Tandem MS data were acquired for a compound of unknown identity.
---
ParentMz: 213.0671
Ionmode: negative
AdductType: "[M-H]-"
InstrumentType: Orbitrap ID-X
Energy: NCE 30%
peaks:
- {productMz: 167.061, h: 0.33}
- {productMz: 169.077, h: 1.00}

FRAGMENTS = 169.077 C11H9N2-, 167.061 C11H7N2-
FORMULA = C12H10N2O2
GROUPS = carboxylic acid; benzene ring; pyridine
SMILES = Nc1c(C(=O)O)ccnc1-c1ccccc1
NAME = 3-amino-2-phenylpyridine-4-carboxylic acid
